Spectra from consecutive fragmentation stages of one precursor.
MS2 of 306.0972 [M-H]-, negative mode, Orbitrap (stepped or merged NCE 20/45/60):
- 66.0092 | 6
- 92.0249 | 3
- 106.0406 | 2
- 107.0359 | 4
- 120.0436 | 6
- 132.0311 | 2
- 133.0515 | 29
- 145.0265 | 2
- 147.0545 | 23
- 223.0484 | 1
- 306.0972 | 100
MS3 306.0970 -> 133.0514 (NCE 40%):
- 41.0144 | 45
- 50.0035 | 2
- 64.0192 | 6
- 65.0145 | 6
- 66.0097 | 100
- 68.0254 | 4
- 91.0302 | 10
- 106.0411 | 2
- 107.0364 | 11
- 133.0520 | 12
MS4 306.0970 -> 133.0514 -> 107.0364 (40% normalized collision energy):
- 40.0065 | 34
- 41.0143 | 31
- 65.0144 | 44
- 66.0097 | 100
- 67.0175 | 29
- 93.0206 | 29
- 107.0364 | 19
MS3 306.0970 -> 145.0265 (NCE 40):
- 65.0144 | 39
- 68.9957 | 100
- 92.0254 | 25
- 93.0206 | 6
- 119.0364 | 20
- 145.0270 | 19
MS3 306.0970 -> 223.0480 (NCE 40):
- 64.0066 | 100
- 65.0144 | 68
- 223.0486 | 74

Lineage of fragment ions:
C14H11F3N5- -(C8H6F3N)-> C6H5N4- -(C2H2)-> C4H3N4-
C14H11F3N5- -(C7H7N5)-> C7H4F3-
Give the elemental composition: C14H12F3N5. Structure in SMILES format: Cc1cc(NCc2ccc(C(F)(F)F)cc2)n2ncnc2n1.
